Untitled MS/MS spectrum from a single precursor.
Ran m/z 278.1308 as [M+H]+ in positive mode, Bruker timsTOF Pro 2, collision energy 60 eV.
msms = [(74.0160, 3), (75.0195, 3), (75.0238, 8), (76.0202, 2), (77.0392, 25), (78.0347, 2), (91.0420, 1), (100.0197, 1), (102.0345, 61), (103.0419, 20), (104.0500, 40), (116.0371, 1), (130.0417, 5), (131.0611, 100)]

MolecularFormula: C14H16FN3O2
Identify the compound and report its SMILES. C(Nc1ccc(C#N)cc1)C(=O)N1CC(OCCF)C1
